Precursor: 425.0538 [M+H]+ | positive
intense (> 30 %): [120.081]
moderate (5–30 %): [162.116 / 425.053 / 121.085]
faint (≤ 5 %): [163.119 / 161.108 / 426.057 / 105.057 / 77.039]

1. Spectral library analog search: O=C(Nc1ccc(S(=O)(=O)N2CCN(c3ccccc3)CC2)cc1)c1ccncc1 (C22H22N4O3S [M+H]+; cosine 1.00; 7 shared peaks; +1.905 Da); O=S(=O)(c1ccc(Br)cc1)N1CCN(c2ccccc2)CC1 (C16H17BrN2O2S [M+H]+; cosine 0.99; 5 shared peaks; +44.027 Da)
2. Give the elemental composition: C18H21BrN2O3S
3. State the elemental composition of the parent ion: C18H22BrN2O3S+
4. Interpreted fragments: 162.116 C10H14N2+; 161.108 C10H13N2+; 120.081 C8H10N+
5. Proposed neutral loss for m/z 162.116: C8H8BrO3S
6. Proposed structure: COc1cc(C)c(Br)cc1S(=O)(=O)N1CCN(c2ccccc2)CC1
7. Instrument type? Bruker timsTOF Pro 2
8. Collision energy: stepped 20/40/60 eV
9. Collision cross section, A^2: 190.6
